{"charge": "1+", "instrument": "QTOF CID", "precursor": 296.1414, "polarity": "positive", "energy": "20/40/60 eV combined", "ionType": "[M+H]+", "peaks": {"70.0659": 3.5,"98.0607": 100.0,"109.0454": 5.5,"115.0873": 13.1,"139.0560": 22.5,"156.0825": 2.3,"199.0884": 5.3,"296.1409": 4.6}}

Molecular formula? C14H18FN3O3. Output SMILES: COc1cc(F)cc(CNC(=O)NC2CC(=O)N(C)C2)c1.
